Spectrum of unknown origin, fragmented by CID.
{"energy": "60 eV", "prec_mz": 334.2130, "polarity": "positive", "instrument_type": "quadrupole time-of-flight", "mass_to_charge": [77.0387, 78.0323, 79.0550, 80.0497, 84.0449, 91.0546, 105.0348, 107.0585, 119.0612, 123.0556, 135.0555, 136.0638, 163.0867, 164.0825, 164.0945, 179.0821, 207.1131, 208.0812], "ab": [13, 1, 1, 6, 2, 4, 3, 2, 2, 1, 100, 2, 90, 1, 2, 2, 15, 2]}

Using [M+H]+, the arithmetic 334.2130 - 1.0073 gives 333.2057 Da for M.
Formula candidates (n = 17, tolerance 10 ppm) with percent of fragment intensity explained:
C18H27N3O3 +1.4 ppm, 99%
C16H32NO4P -3.5 ppm, 91%
C16H24FN7 -6.0 ppm, 90%
C14H23N9O +9.5 ppm, 100%
C18H27N3O3 and C14H23N9O tie on the fragments. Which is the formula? C18H27N3O3 (+1.4 ppm, RDBE 7).
Annotated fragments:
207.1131 C11H15N2O2+, loss of C7H13NO
163.0867 C9H11N2O+, loss of C9H17NO2
135.0555 C7H7N2O+, loss of C11H21NO2
80.0497 C5H6N+, loss of C13H22N2O3
77.0387 C6H5+, loss of C12H23N3O3
Q: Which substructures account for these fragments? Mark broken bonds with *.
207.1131 *C(=O)c1nn(CC)c2c1CC(C)OC2C
ID: CCn1nc(C(=O)NC2CC3(CC(O)C3)C2)c2c1C(C)OC(C)C2  FORMULA: C18H27N3O3
